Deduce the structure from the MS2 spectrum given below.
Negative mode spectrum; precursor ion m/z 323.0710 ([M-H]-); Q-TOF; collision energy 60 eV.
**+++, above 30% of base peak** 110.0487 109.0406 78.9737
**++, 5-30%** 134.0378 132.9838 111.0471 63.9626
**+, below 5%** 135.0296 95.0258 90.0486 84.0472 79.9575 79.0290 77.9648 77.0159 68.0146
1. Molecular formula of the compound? C14H16N2O5S
2. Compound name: methyl 3-{[(3,4-dimethyl-1,2-oxazol-5-yl)sulfamoyl]methyl}benzoate
3. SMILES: C(c1cccc(C(=O)OC)c1)S(=O)(=O)Nc1onc(C)c1C
